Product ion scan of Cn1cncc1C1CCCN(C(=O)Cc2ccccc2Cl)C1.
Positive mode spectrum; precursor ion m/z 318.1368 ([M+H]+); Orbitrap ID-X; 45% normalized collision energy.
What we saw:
70.0647 39 C4H8N+
84.0803 33 C5H10N+
97.0756 32 C5H9N2+
125.0148 64 C7H6Cl+
137.1067 13 C8H13N2+
149.1071 24 C9H13N2+
166.1336 100 C9H16N3+
318.1367 57 C17H21ClN3O+
